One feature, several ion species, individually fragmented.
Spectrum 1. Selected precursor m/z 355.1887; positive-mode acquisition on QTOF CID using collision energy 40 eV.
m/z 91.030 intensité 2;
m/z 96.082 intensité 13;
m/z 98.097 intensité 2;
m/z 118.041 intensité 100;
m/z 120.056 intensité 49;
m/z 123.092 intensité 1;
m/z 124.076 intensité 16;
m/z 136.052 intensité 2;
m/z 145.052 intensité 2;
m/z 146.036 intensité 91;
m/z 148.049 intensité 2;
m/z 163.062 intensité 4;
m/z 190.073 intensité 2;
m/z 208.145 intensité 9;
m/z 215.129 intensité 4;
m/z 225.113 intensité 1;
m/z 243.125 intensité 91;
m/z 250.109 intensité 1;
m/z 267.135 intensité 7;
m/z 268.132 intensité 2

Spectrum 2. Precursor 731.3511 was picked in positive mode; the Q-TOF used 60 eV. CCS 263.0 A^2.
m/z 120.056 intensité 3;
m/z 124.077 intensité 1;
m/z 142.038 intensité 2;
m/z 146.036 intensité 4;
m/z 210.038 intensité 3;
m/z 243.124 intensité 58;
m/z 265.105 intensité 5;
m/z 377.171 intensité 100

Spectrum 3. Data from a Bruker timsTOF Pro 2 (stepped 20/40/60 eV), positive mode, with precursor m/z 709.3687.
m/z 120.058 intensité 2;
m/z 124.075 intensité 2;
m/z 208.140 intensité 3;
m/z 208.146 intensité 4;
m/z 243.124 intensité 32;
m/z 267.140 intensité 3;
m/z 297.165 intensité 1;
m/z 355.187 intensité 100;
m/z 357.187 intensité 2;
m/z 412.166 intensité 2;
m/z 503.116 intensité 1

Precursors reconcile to 354.1814 from 355.1887 as [M+H]+; 354.1809 from 731.3511 as [2M+Na]+; 354.1807 from 709.3687 as [2M+H]+.
Q: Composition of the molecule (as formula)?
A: C18H22N6O2
Q: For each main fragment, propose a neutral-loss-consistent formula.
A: from the [2M+Na]+ precursor, 377.171 C18H22N6NaO2+; 243.124 C13H15N4O+; 146.036 C7H4N3O+
Q: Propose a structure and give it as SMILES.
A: C(=O)(c1nccn2ccnc12)N1CCCCCC1c1noc(C(C)C)n1
